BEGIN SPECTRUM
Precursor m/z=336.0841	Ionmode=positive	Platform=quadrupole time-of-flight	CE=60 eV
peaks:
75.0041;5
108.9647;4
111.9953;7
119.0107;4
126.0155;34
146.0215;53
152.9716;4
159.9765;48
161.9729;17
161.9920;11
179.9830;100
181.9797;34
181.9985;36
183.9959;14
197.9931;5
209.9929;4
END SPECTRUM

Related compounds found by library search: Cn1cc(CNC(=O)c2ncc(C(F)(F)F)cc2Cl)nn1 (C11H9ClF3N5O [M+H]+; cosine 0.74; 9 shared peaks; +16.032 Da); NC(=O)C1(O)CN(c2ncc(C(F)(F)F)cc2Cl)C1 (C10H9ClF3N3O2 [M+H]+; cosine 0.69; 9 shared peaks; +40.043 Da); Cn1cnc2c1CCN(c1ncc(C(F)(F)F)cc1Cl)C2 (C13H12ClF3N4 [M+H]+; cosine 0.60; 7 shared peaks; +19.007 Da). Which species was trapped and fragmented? [M+H]+. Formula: C12H13ClF3N5O. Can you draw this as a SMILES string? CCCCn1nnnc1Cn1cc(C(F)(F)F)cc(Cl)c1=O. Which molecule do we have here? 1-[(1-butyl-1H-1,2,3,4-tetrazol-5-yl)methyl]-3-chloro-5-(trifluoromethyl)-1,2-dihydropyridin-2-one.
